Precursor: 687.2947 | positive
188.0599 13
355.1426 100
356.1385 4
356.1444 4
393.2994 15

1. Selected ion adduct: [2M+Na]+
2. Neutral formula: C21H20N2O2
3. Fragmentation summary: 355.1426 C21H20N2NaO2+
4. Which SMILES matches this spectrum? Cc1ccc(NC(=O)COC(c2ccccc2)c2ccccc2)nc1
5. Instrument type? Bruker timsTOF Pro 2
6. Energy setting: 40 eV
7. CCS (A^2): 274.9
